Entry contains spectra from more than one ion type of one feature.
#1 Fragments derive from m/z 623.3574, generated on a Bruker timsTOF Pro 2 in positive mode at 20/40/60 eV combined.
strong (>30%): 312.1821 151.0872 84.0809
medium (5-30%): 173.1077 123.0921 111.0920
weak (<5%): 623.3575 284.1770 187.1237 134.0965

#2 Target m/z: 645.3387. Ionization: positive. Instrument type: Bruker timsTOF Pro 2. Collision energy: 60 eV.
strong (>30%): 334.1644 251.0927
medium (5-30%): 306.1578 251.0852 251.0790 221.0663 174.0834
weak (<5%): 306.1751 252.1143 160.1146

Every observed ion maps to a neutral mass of 311.1751 from 623.3574 as [2M+H]+, 311.1747 from 645.3387 as [2M+Na]+.
What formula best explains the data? C17H21N5O
Which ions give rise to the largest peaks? from the [2M+Na]+ precursor, 334.1644 C17H21N5NaO+; 252.1143 C15H14N3O+; 251.0927 C14H11N4O+
What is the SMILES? Cc1ccc2c(c1)CCN2C(=O)c1cn(CC2CCCN2)nn1
